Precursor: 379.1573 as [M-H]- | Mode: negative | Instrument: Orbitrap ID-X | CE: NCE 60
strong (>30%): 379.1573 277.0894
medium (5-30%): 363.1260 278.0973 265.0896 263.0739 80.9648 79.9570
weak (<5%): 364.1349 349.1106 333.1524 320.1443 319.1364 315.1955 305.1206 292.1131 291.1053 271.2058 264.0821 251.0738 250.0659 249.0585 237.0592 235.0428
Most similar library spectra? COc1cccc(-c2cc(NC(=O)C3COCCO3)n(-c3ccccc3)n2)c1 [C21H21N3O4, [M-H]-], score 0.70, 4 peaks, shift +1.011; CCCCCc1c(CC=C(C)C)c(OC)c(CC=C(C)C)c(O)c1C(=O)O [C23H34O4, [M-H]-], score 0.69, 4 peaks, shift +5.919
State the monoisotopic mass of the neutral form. 380.1657
So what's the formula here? C20H28O5S
Name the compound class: Diterpenoids
Substructures: carboxylic acid; sulfonic acid; benzene ring
Name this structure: Ecabet
Propose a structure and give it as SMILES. CC(C)c1cc2c(cc1S(=O)(=O)O)C1(C)CCCC(C)(C(=O)O)C1CC2
